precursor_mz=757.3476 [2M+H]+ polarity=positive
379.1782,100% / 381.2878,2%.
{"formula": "C20H27ClN2O3", "precursor_ion": "C40H55Cl2N4O6+", "fragments": "379.1782 C20H28ClN2O3+", "instrument": "Bruker timsTOF Pro 2", "collision_energy": "20 eV", "ccs": "279.8"}
